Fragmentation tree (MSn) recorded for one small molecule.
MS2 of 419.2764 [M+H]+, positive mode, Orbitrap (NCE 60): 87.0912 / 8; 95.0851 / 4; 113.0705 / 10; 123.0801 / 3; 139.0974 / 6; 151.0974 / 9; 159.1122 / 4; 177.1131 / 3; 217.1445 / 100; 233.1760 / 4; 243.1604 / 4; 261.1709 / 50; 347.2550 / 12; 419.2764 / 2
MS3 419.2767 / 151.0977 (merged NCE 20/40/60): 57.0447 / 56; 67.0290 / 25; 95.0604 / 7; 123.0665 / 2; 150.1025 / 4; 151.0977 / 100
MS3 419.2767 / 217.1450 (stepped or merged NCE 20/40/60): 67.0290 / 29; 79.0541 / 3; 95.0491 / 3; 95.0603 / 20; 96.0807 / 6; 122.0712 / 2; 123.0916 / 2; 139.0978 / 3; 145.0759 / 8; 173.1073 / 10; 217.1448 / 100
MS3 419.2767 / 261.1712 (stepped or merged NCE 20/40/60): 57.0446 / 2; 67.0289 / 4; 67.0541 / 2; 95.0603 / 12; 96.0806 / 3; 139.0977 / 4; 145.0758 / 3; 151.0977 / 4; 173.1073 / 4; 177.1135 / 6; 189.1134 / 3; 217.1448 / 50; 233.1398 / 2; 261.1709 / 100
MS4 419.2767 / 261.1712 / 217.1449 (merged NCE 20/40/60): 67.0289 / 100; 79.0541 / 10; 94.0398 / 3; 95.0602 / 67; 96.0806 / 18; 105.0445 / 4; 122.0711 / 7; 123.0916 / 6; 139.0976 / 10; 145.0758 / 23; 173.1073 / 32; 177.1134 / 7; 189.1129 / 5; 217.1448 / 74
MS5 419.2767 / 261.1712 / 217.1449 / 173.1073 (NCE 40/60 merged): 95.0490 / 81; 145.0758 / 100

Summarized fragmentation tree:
C21H35N6O3+, minus C14H24N2O3 gives C7H11N4+
C21H35N6O3+, minus C9H18N2O3 gives C12H17N4+
C21H35N6O3+, minus C7H14N2O2 gives C14H21N4O+, minus C2H4O gives C12H17N4+, minus CH4N2 gives C11H13N2+
- Which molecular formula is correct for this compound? C21H34N6O3
- Structure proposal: C1CN(C(=O)OCC)CCN1C(=O)CCC1CCCN(c2cc(NCC)ncn2)C1
